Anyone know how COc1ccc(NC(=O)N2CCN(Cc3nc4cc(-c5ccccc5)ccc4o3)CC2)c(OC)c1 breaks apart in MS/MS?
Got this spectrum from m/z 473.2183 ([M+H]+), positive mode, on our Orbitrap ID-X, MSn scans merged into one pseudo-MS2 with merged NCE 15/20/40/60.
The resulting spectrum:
42.0338	4	C2H4N+
44.0494	4	C2H6N+
56.0494	16	C3H6N+
70.0650	18	C4H8N+
84.0680	3	C4H8N2+
99.0915	83	C5H11N2+
208.0758	6	C14H10NO+
294.1602	100	C18H20N3O+
